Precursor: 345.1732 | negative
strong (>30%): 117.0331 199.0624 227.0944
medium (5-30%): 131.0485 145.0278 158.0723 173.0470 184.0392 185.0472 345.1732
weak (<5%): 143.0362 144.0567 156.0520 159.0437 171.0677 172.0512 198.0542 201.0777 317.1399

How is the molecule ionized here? [M-H]-
Possible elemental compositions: C21H22N4O (+3.2 ppm), C15H24F2N4O3 (-3.4 ppm), C17H28ClFN2O2 (-5.4 ppm), C18H32ClO2P (-6.8 ppm); 42 CHNOPSFCl formulas within 10 ppm
State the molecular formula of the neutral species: C21H22N4O
For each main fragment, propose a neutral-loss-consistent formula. 227.0944 C12H11N4O-, 199.0624 C10H7N4O-, 185.0472 C9H5N4O-, 184.0392 C9H4N4O-, 173.0470 C8H5N4O-, 145.0278 C7H3N3O-, 143.0362 C7H3N4-, 117.0331 C8H5O-
Any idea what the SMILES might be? Cc1ccccc1C1CC(N(C(=O)c2cnc3cn[nH]c3c2)C2CC2)C1
Instrument: Bruker timsTOF Pro 2
Which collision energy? 40 eV
CCS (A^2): 195.9
